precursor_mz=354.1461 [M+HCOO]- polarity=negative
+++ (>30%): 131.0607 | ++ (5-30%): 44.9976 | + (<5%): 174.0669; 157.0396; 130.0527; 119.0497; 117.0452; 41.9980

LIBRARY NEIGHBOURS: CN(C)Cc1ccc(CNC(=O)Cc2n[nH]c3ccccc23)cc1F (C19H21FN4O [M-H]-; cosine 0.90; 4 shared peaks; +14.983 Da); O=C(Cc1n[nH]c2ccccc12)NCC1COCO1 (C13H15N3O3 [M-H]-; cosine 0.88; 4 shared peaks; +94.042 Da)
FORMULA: C18H19N3O2
PRECURSOR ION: C19H20N3O4-
FRAGMENTS: 41.9980 CNO-
DIAGNOSTIC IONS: 41.9980 = cyanate
RDBE: 11
SMILES: COc1cccc(CCNC(=O)Nc2c[nH]c3ccccc23)c1
INSTRUMENT: Orbitrap ID-X
COLLISION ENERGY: 60% (normalized)
